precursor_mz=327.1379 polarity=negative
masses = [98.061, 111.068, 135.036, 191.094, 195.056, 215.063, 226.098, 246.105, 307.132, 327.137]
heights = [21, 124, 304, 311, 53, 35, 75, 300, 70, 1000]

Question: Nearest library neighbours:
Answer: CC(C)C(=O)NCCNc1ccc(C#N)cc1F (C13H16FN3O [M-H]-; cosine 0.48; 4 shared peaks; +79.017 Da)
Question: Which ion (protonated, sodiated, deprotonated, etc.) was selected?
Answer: [M-H]-
Question: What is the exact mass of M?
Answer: 328.1448
Question: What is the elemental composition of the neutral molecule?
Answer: C16H17FN6O
Question: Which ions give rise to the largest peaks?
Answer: 246.105 C13H13FN3O-; 226.098 C13H12N3O-; 191.094 C9H11N4O-; 135.036 C7H4FN2-; 111.068 C4H7N4-
Question: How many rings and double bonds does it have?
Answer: 11
Question: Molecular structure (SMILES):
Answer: CN(Cc1nnc[nH]1)C(=O)C1CCN(c2ccc(C#N)cc2F)C1
Question: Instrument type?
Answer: Bruker timsTOF Pro 2
Question: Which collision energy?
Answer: 20 eV
Question: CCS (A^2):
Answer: 177.7
